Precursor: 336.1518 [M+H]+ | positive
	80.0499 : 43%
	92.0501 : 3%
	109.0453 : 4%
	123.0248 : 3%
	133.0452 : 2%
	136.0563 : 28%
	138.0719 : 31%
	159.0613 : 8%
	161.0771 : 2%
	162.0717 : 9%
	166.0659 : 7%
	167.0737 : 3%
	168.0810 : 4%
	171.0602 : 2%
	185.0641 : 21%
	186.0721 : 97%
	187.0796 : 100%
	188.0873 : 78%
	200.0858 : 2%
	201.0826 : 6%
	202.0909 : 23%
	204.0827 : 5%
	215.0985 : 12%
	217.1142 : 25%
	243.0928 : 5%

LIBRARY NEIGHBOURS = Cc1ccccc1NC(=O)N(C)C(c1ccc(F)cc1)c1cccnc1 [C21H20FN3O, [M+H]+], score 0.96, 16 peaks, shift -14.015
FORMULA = C20H18FN3O
FRAGMENTS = 188.0873 C12H11FN+, 187.0796 C12H10FN+, 186.0721 C12H9FN+, 138.0719 C8H9FN+, 80.0499 C5H6N+
SMILES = CN(C(=O)Nc1ccccc1)C(c1ccc(F)cc1)c1cccnc1
INSTRUMENT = Bruker timsTOF Pro 2
COLLISION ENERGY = 40 eV
CCS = 186.4
